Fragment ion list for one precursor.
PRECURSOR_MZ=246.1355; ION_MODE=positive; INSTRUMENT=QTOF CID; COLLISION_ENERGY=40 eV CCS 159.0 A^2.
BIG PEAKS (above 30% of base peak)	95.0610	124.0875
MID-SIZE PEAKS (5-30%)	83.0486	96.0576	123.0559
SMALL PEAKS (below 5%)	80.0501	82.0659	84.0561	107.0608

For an [M+H]+ ion, the uncharged species has mass 246.1355 - 1.0073 = 245.1282 Da.
At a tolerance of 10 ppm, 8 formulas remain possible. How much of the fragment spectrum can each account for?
C12H15N5O +2.3 ppm, 100%
C9H16FN5O2 -2.4 ppm, 100%
C10H20N3O2P -4.4 ppm, 100%
C11H20ClN3O -5.2 ppm, 94%
C6H17F2N5O3 -7.0 ppm, 58%
Tie-break: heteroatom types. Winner C12H15N5O (+2.3 ppm, RDBE 8); runner-up C9H16FN5O2 needs more element kinds.
Main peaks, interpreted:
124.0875 C6H10N3+, loss of C6H6N2O
123.0559 C6H7N2O+, loss of C6H9N3
107.0608 C6H7N2+, loss of C6H9N3O
96.0576 C4H6N3+, loss of C8H10N2O
95.0610 C5H7N2+, loss of C7H9N3O
80.0501 C5H6N+, loss of C7H10N4O
Bond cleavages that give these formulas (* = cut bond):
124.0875 *Nc1cc(C2CC2)n[nH]1
123.0559 *C(=O)Cc1ccn(C)n1
107.0608 *c1cc(C2CC2)n[nH]1
95.0610 *Cc1ccn(C)n1
Answer: C12H15N5O, Cn1ccc(CC(=O)Nc2cc(C3CC3)n[nH]2)n1
